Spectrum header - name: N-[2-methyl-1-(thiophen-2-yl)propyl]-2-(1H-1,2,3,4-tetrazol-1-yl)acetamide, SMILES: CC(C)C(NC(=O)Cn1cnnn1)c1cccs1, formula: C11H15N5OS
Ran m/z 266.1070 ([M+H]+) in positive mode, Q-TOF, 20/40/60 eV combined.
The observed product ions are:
[77.039,4%], [79.054,3%], [97.011,89%], [106.077,2%], [111.026,13%], [139.058,100%], [141.056,3%]
